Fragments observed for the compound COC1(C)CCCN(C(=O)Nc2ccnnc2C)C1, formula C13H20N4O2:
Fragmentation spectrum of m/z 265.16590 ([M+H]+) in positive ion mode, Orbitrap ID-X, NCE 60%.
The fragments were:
STRONG (30-100%)	98.09612 [C6H12N+]; 136.05034 [C6H6N3O+]
MEDIUM (5-30%)	42.03370 [C2H4N+]; 44.04935 [C2H6N+]; 56.04927 [C3H6N+]; 69.06956 [C5H9+]; 70.06489 [C4H8N+]; 81.06962 [C6H9+]; 82.06480 [C5H8N+]; 83.07258 [C5H9N+]; 84.08046 [C5H10N+]; 96.08048 [C6H10N+]; 97.08826 [C6H11N+]; 108.05525 [C5H6N3+]; 112.11171 [C7H14N+]; 124.07535 [C7H10NO+]
